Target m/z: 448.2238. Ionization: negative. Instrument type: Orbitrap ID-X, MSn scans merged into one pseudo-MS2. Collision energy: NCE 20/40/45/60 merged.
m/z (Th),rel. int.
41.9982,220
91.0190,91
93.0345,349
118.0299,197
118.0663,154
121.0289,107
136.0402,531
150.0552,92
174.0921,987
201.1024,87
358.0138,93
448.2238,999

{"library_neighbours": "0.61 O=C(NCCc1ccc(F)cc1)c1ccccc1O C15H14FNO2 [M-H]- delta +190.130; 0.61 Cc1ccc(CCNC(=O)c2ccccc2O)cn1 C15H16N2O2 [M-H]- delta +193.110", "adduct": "[M-H]-", "neutral_mass": "449.2315", "formula": "C26H31N3O4", "precursor_ion": "C26H30N3O4-", "fragments": "174.0921 C11H12NO-; 136.0402 C7H6NO2-; 118.0299 C7H4NO-; 93.0345 C6H5O-; 41.9982 CNO-", "name": "N-[2-(2-METHOXYBENZOYL)-3-(PIPERIDINE-1-CARBONYL)-1,2,3,4-TETRAHYDROISOQUINOLIN-7-YL]PROPANAMIDE", "smiles": "CCC(=O)Nc1ccc2c(c1)CN(C(=O)c1ccccc1OC)C(C(=O)N1CCCCC1)C2"}
